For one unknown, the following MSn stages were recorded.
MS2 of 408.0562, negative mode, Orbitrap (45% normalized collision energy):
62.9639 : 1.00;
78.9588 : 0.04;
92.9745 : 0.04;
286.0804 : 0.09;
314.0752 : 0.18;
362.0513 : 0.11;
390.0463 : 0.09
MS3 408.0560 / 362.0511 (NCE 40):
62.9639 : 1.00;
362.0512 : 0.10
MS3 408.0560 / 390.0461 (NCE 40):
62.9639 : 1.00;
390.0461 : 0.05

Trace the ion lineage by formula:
C14H14F3N3O6P-, minus CH2O2 gives C13H12F3N3O4P-
C14H14F3N3O6P-, minus H2O gives C14H12F3N3O5P-
Adduct	[M-H]-
Formula	C14H15F3N3O6P
Name	Fanapanel
Smiles	C1COCCN1c1cc2c(cc1C(F)(F)F)[nH]c(=O)c(=O)n2CP(=O)(O)O
